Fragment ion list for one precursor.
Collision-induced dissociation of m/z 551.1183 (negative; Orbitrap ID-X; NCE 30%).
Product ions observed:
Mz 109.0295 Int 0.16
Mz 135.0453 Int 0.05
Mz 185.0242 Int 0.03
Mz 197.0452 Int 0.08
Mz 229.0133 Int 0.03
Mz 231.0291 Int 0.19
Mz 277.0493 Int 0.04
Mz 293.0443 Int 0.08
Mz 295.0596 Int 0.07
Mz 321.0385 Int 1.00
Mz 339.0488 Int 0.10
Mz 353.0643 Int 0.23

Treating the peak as [M-H]- leaves a neutral of 551.1183 + 1.0073 = 552.1256 Da.
The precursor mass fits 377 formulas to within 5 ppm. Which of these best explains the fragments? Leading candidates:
C27H19F3N4O6 -0.2 ppm, 100%
C25H16N10O6 +0.3 ppm, 100%
C29H25FO8S +0.3 ppm, 100%
C28H24O12 -2.2 ppm, 100%
Tied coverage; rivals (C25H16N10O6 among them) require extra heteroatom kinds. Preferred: C28H24O12, -2.2 ppm, RDBE 17.
Annotated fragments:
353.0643 C19H13O7-, loss of C9H10O5
339.0488 C18H11O7-, loss of C10H12O5
321.0385 C18H9O6-, loss of C10H14O6
231.0291 C12H7O5-, loss of C16H16O7
109.0295 C6H5O2-, loss of C22H18O10
Which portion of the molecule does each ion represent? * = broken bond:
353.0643 *C(=O)C=Cc1ccc(O)c2c1C(C(=O)OC)C(c1ccc(O)c(O)c1)O2
321.0385 *C(=O)C=Cc1ccc(O)c2c1C(C(*)=O)C(c1ccc(O)c(O)c1)O2
Verdict: Monomethyl lithospermate, formula C28H24O12, SMILES COC(=O)C1c2c(C=CC(=O)OC(Cc3ccc(O)c(O)c3)C(=O)O)ccc(O)c2OC1c1ccc(O)c(O)c1.
